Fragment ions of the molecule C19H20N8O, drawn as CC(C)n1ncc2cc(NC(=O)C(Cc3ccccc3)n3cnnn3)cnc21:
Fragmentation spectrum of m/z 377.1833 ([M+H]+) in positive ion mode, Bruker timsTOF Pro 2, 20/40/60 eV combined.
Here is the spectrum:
321.184/399
307.131/450
265.117/547
175.099/452 [C9H11N4+]
160.063/1000
133.052/460 [C6H5N4+]
120.082/470 [C8H10N+]
106.041/390
